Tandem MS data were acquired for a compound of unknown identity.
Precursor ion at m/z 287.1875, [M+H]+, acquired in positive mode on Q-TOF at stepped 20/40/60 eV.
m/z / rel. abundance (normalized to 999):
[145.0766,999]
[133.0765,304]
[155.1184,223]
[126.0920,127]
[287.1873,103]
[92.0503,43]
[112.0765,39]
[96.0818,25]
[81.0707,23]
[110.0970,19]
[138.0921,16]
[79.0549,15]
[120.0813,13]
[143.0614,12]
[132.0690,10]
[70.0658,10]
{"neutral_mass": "286.1794", "precursor_ion": "C16H23N4O+", "fragments": "155.1184 C8H15N2O+, 145.0766 C9H9N2+, 133.0765 C8H9N2+", "formula": "C16H22N4O", "rdbe": "8", "groups": "amide; tertiary amine; pyridine; piperidine; imidazole", "smiles": "Cc1cccn2c(CN3CCCC(CC(N)=O)C3)cnc12", "name": "2-[1-({8-methylimidazo[1,2-a]pyridin-3-yl}methyl)piperidin-3-yl]acetamide"}
